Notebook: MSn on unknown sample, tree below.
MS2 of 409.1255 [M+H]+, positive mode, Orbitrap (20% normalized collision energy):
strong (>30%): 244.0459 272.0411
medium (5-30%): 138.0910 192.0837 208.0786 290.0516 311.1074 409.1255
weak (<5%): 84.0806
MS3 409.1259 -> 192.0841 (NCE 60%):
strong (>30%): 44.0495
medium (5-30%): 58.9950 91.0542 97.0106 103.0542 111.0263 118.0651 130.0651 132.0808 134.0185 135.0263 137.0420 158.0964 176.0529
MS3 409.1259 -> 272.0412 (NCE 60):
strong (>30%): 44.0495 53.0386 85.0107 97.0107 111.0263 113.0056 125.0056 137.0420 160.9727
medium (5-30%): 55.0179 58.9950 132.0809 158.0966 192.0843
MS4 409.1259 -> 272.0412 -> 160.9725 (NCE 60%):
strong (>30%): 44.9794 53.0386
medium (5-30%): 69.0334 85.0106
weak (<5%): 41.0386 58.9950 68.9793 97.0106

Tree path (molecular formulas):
C19H25N2O4S2+ -(C8H11NO)-> C11H14NO3S2+ -(C6H9NO)-> C5H5O2S2+
Give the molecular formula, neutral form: C19H24N2O4S2
Translate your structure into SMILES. COc1ccc(NC(=O)C2CCCN(S(=O)(=O)c3ccc(C)s3)C2)cc1C
